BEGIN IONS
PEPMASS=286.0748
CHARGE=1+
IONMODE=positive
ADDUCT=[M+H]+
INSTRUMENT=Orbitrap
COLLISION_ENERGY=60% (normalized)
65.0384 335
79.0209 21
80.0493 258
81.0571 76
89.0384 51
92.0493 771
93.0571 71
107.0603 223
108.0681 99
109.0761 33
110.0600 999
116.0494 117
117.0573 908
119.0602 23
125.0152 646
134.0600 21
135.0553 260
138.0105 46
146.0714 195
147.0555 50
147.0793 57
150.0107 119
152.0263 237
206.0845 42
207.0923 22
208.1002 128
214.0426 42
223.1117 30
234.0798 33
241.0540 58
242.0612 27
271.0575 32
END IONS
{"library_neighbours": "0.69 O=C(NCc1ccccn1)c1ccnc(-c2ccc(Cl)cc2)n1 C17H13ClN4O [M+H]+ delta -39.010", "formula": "C15H12ClN3O", "diagnostic_ions": "125.0152 = chlorobenzyl", "smiles": "c1(-c2cnc(Nc3cccc(N)c3)o2)ccc(Cl)cc1", "name": "SIRT7 inhibitor 97491"}
